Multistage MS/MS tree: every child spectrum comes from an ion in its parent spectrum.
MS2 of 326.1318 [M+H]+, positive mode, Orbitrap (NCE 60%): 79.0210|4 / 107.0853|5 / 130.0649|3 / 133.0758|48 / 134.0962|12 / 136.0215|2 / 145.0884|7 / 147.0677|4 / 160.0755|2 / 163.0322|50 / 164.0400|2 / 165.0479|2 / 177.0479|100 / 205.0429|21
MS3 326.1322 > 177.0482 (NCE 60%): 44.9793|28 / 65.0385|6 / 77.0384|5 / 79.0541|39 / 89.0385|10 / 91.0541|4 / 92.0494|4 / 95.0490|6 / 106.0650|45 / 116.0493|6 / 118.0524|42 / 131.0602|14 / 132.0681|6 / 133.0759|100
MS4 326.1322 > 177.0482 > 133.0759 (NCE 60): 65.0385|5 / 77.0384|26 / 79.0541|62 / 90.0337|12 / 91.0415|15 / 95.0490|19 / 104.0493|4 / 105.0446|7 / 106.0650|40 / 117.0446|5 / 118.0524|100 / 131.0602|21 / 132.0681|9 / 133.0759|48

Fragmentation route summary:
C18H20N3OS+ -(C9H11NO)-> C9H9N2S+ -(CS)-> C8H9N2+
formula	C18H19N3OS
smiles	Cc1ccc2nc(SCC(=O)Nc3ccc(C)c(C)c3)[nH]c2c1
name	N-(3,4-dimethylphenyl)-2-[(5-methyl-1H-benzimidazol-2-yl)sulfanyl]acetamide
